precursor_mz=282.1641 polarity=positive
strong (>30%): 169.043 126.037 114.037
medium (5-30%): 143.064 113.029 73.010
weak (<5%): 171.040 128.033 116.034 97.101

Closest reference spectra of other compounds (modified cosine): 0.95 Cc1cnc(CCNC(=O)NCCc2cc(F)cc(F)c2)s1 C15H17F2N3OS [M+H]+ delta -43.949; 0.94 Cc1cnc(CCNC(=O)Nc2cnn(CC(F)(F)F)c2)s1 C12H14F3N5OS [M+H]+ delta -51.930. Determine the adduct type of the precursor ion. [M+H]+. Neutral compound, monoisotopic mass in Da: 281.1562. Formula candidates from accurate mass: C14H23N3OS (+2.3 ppm), C13H28ClNOS (-4.2 ppm), C12H25FNO3P (+4.3 ppm), C7H20FN9S (+7.8 ppm); 15 CHNOPSFCl formulas within 10 ppm. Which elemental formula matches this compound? C14H23N3OS. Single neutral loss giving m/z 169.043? C7H15N. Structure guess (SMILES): CCCC1(CNC(=O)NCCc2ncc(C)s2)CC1. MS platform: Bruker timsTOF Pro 2. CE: 40 eV. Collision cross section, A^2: 171.4.
